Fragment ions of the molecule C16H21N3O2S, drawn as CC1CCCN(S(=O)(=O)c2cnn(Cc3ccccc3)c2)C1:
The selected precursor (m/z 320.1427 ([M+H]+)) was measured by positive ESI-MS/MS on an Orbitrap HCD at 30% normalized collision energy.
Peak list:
44.0493	2
84.0804	7
91.0538	100
98.0960	43
99.1039	6
221.0380	56
320.1429	4
